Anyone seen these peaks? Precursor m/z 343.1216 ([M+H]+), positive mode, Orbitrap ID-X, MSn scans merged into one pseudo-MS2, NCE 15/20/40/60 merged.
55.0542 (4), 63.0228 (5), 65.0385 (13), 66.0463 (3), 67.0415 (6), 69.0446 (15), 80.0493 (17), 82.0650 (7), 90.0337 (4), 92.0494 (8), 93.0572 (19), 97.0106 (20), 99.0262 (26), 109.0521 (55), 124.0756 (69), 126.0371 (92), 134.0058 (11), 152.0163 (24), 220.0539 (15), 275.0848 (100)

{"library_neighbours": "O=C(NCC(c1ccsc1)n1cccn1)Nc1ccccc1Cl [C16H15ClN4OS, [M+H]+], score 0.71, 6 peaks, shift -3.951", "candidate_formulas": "C15H20FN2O4P (-0.4 ppm), C17H18N4O2S (-2.1 ppm), C14H24F2O3S2 (+2.4 ppm), C15H12F2N8 (-2.9 ppm), C9H20ClFN8OS (-3.0 ppm); 39 CHNOPSFCl formulas within 5 ppm", "formula": "C17H18N4O2S", "smiles": "COc1ccccc1NC(=O)NCC(c1cccs1)n1cccn1"}
